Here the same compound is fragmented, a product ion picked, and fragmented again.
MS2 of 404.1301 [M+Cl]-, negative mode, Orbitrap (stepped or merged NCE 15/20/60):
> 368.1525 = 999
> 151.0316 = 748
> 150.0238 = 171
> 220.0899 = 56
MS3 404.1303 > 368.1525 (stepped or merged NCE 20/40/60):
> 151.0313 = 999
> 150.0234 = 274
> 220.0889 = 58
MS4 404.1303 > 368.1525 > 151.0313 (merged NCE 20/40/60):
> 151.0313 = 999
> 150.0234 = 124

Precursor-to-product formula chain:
C19H20ClFN5O2- -(ClH)-> C19H19FN5O2- -(C12H15N3O)-> C7H4FN2O-
1. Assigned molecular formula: C19H20FN5O2
2. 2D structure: O=C(c1n[nH]c2c1CCCC2)N1CCC(Nc2nc3c(F)cccc3o2)C1
